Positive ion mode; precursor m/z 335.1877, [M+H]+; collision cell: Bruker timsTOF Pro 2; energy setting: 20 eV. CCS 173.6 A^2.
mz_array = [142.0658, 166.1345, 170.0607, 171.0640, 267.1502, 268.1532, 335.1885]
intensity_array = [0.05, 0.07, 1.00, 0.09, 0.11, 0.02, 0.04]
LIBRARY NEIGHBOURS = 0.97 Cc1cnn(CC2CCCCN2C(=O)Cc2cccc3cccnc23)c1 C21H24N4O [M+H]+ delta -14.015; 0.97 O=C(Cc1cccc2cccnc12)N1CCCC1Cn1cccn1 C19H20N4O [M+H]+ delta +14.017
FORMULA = C20H22N4O
FRAGMENTS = 267.1502 C17H19N2O+, 170.0607 C11H8NO+, 166.1345 C9H16N3+, 142.0658 C10H8N+
SMILES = O=C(Cc1cccc2cccnc12)N1CCCCC1Cn1cccn1
